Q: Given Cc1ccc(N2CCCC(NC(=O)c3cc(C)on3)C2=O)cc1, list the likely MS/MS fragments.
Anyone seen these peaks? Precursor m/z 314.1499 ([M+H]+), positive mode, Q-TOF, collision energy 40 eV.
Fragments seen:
<peaks>
91.0545 / 2 <C7H7+>
110.0240 / 7 <C5H4NO2+>
118.0654 / 5 <C8H8N+>
120.0812 / 6 <C8H10N+>
158.0964 / 3 <C11H12N+>
160.1126 / 100 <C11H14N+>
</peaks>
